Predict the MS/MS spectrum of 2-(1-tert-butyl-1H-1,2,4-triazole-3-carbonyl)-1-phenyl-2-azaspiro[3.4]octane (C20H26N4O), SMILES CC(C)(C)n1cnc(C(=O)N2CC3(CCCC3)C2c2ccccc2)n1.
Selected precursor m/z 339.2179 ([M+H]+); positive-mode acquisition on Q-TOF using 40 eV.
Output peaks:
# Major
96.019; 125.046; 129.070
# Moderate
91.054; 113.046; 117.070; 143.086; 171.117
# Minor
69.008; 105.070; 115.054
